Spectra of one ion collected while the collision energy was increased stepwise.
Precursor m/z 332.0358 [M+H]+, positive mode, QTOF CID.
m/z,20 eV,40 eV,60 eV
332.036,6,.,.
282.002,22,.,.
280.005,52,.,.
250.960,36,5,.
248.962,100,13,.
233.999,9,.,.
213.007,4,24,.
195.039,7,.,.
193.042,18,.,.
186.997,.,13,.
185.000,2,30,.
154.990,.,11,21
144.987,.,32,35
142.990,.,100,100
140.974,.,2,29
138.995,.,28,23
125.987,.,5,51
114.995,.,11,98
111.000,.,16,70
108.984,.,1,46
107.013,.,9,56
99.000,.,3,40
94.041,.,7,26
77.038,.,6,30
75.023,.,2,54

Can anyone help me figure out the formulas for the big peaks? 280.005 C9H11ClNO5S+; 248.962 C8H6ClO5S+; 185.000 C8H6ClO3+; 154.990 C7H4ClO2+; 138.995 C7H4ClO+; 111.000 C6H4Cl+; 108.984 C6H2Cl+; 99.000 C5H4Cl+. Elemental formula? C13H14ClNO5S. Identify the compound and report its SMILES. CC#CCN(C)S(=O)(=O)c1ccc(OCC(=O)O)c(Cl)c1.
